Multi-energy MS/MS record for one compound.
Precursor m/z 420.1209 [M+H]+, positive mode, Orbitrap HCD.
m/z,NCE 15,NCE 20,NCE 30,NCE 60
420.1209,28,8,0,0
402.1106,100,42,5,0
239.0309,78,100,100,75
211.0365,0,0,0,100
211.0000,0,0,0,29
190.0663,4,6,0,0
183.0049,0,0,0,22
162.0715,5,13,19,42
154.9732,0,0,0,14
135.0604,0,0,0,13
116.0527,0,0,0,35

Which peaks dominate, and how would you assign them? 402.1106 C20H21FN3OS2+; 239.0309 C10H11N2OS2+; 183.0049 C7H7N2S2+; 162.0715 C10H9FN+; 154.9732 C5H3N2S2+; 135.0604 C9H8F+. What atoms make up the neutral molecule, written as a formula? C20H22FN3O2S2. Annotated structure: CCN(CC)c1nc2sc(C(=O)N3CCC(O)(c4ccc(F)cc4)C3)cc2s1.
